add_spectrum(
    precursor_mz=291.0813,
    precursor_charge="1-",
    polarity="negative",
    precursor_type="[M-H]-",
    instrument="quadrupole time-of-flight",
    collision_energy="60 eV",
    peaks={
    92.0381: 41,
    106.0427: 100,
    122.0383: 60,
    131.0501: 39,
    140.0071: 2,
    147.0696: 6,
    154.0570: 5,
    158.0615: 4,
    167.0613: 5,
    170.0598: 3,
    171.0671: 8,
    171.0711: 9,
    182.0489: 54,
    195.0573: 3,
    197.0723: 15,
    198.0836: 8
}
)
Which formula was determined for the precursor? C14H15N2O3S-
Which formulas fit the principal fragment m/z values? 171.0711 C8H13NOS-, 106.0427 C7H6O-, 92.0381 C5H4N2-
Which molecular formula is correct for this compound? C14H16N2O3S
Count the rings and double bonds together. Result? 8
Assigned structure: CCOc1ccc(S(=O)(=O)Nc2ccncc2)cc1C
